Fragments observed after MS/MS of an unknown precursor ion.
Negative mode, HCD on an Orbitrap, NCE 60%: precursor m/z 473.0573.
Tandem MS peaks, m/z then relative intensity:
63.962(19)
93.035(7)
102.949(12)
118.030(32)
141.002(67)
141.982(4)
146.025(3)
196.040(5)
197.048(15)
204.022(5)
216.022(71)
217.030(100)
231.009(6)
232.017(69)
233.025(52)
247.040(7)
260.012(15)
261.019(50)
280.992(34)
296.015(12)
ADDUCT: [M-H]-
FORMULA: C22H19ClN2O6S
SMILES: COc1ccc(Cl)cc1N(CC(=O)Nc1ccc2c(c1)OCO2)S(=O)(=O)c1ccccc1
